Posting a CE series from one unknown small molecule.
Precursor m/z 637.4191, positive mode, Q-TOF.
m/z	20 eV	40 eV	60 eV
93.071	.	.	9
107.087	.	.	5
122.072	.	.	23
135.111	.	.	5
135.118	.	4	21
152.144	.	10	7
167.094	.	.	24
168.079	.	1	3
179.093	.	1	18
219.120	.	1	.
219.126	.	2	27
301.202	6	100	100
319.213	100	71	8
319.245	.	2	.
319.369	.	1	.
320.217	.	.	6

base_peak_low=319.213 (C17H27N4O2+); base_peak_high=301.202 (C17H25N4O+)
Selected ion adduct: [2M+H]+. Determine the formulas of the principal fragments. 319.213 C17H27N4O2+; 301.202 C17H25N4O+; 219.126 C11H15N4O+; 179.093 C8H11N4O+; 167.094 C7H11N4O+; 152.144 C10H18N+; 135.118 C10H15+; 122.072 C6H8N3+. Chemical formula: C17H26N4O2. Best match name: 2-{1-[6-methyl-2-(methylamino)pyrimidine-4-carbonyl]pyrrolidin-2-yl}cyclohexan-1-ol. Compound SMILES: CNc1nc(C)cc(C(=O)N2CCCC2C2CCCCC2O)n1.
